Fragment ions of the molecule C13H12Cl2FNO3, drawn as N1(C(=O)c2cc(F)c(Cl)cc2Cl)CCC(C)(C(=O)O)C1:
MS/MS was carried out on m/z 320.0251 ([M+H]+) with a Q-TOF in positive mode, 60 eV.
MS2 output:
minor, up to 5%:
93.0144 [C6H2F+]
moderate, 5 to 30%:
126.9747 [C6HClF+] 127.9830 [C6H2ClF+] 142.9458 190.9461 [C7H2Cl2FO+]
major, over 30%:
162.9514 [C6H2Cl2F+] 190.9578
